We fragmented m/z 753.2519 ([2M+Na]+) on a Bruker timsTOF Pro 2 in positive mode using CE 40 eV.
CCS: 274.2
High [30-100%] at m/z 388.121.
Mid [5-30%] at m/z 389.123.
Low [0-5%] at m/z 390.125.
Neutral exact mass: 365.1310. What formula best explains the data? C19H19N5OS. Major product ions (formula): 388.121 C19H19N5NaOS+.
